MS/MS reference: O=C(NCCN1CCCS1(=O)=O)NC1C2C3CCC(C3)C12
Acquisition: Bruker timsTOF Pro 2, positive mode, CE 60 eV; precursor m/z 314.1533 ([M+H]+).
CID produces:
Abundant [>30%] at m/z 79.054 [C6H7+]	107.086 [C8H11+].
Less abundant [5-30%] at m/z 124.113 [C8H14N+]	77.039 [C6H5+]	99.056 [C4H7N2O+]	91.055 [C7H7+]	81.070 [C6H9+]	148.043 [C5H10NO2S+]	82.065 [C5H8N+]	105.071 [C8H9+].
Low abundance [<5%] at m/z 84.081 [C5H10N+]	70.029 [C3H4NO+]	127.088 [C6H11N2O+].
